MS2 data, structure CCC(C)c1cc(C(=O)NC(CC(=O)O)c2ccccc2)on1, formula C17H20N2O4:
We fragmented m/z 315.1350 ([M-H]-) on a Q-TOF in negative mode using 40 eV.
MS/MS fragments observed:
mz[95.0378]=16
mz[103.0556]=71
mz[104.0594]=38
mz[124.0760]=100
mz[147.0477]=22
mz[148.0468]=3
mz[165.0421]=4
mz[167.0836]=11
mz[170.0689]=25
mz[171.0658]=5
mz[242.1051]=4
CCS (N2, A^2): 184.5
